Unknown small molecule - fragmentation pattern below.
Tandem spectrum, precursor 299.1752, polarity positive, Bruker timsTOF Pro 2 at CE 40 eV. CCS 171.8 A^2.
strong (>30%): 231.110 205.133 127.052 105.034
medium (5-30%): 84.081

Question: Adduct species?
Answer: [M+H-NH3]+
Question: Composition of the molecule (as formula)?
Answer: C18H25N3O2
Question: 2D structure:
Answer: NC1CC(CC(=O)N2CCCN(C(=O)c3ccccc3)CC2)C1
